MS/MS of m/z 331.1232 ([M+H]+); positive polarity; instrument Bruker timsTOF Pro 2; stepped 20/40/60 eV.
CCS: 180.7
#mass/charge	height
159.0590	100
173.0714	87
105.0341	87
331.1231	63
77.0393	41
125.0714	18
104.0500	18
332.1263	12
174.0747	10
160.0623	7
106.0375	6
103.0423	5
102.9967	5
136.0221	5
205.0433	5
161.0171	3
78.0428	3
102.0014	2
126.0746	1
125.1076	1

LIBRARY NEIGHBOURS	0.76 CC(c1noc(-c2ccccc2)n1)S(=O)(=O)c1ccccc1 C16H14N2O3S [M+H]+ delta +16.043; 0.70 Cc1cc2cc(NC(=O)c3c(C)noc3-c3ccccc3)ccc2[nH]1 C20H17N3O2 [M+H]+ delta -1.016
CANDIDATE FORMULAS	C11H22O11 (-0.9 ppm), C16H18N4O2S (+2.7 ppm), C12H23FO7S (+3.2 ppm), C13H14N8O3 (-9.0 ppm); 69 CHNOPSFCl formulas within 10 ppm
FORMULA	C16H18N4O2S
RDBE	10
SMILES	CC(Sc1nnc(C(C)(C)C)o1)c1noc(-c2ccccc2)n1
